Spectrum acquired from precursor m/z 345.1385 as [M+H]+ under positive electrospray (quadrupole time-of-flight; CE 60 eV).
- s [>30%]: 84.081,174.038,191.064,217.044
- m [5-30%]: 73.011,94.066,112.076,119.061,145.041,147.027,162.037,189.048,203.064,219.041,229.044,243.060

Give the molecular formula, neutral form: C17H20N4O2S
Exercise: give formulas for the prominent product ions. 217.044 C11H9N2OS+; 174.038 C10H8NS+; 84.081 C5H10N+
Identify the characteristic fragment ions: 84.081 = tetrahydropyridinium (piperidine type)
Structure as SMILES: Cc1csc(-c2cccc(NC(=O)C3CCCN(C(N)=O)C3)c2)n1
